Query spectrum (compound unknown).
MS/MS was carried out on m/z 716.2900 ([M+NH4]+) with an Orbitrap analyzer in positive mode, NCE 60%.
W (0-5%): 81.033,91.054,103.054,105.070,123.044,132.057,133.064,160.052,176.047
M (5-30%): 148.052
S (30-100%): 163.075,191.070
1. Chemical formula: C36H42O14
2. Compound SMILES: COc1ccc(C=CC(=O)OCC2OC(OC(CCc3ccc(O)c(O)c3)CC(=O)CCc3ccc(O)c(O)c3)C(O)C(O)C2O)cc1OC
